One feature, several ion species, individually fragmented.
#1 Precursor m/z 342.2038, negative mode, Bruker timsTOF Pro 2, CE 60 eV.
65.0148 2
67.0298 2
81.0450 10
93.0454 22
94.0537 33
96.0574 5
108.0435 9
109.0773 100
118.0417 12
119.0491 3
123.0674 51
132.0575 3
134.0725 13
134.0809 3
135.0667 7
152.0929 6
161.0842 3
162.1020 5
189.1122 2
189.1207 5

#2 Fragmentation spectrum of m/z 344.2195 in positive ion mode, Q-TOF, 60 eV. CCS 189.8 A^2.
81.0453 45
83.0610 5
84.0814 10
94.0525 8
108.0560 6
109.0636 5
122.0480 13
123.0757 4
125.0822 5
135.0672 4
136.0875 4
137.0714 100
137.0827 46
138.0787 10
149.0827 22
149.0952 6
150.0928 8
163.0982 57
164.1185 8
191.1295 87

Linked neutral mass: 343.2111 from 342.2038 as [M-H]-, 343.2122 from 344.2195 as [M+H]+
{"formula": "C17H25N7O", "fragments": "from the [M-H]- precursor, 134.0725 C7H8N3-, 123.0674 C5H7N4-, 109.0773 C6H9N2-, 94.0537 C5H6N2-, 93.0454 C5H5N2-", "smiles": "CNc1cc(N2CCCC2CNC(=O)c2cc(C(C)C)[nH]n2)ncn1"}
